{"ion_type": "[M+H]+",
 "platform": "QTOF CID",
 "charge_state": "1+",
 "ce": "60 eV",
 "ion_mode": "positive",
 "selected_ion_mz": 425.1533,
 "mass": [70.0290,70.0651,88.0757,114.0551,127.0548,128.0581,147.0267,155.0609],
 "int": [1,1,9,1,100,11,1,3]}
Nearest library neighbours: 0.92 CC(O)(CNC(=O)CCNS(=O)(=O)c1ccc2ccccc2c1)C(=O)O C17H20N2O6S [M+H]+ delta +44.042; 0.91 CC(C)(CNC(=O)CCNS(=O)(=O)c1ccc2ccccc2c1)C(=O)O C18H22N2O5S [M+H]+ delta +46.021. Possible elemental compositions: C23H24N2O4S (+0.8 ppm), C15H24Cl2F2N8 (-2.1 ppm), C14H31F2N2O4PS2 (+6.9 ppm), C26H20N2O4 (+8.8 ppm); 210 CHNOPSFCl formulas within 10 ppm. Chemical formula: C23H24N2O4S. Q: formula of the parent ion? C23H25N2O4S+. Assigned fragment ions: 155.0609 C10H7N2+, 127.0548 C10H7+, 88.0757 C4H10NO+. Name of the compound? N-[1-(morpholin-4-yl)-1-oxo-3-phenylpropan-2-yl]naphthalene-2-sulfonamide. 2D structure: c1cc(S(=O)(=O)NC(Cc2ccccc2)C(=O)N2CCOCC2)cc2ccccc12.
